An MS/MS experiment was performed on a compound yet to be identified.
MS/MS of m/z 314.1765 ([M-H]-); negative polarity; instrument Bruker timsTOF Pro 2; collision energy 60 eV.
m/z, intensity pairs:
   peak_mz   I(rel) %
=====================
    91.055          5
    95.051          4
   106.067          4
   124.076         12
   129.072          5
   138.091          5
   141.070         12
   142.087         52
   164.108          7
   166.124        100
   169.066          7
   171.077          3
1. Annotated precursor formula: C19H24NO3-
2. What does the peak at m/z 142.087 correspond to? C7H12NO2-
3. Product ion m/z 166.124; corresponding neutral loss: C9H8O2
4. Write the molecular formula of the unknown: C19H25NO3
5. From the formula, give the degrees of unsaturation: 8
6. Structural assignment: c1ccc2c(c1)CC(CC(=O)N1CCC(C(=O)O)C(C)C1)CC2
